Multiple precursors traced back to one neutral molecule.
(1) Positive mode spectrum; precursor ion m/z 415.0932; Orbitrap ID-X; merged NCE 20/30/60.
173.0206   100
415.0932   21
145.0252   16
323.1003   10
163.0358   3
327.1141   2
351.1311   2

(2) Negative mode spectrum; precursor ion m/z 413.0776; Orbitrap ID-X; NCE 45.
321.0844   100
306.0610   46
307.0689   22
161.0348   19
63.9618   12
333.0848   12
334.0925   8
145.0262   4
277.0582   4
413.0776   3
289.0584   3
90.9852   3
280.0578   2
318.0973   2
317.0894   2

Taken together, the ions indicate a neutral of 414.0859 from 415.0932 as [M+H]+; 414.0849 from 413.0776 as [M-H]-.
1. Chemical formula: C18H17F3N2O4S
2. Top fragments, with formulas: from the [M+H]+ precursor, 323.1003 C16H14F3N2O2+, 173.0206 C8H4F3O+, 145.0252 C7H4F3+
3. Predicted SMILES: COc1ccc(N2CCCS2(=O)=O)cc1NC(=O)c1cccc(C(F)(F)F)c1
